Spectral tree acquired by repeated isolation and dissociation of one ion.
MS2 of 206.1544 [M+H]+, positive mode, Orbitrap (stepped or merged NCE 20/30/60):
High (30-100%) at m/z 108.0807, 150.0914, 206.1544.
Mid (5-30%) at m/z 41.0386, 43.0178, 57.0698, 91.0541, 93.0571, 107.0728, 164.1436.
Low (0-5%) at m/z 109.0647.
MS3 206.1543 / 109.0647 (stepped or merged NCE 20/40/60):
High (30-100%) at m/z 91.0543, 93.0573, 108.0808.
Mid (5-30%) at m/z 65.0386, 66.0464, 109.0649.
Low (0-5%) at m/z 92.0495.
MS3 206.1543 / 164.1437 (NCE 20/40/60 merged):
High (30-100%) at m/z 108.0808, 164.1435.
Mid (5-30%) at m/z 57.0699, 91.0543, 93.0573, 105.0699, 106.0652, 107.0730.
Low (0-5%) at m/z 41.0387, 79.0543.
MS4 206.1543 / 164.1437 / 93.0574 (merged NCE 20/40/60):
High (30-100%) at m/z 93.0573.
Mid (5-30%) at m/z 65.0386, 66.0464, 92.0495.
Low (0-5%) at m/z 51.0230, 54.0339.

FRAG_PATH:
C13H20NO+, minus C2H2O gives C11H18N+
- Provide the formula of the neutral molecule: C13H19NO
- In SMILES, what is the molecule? CCCCc1ccc(NC(C)=O)c(C)c1
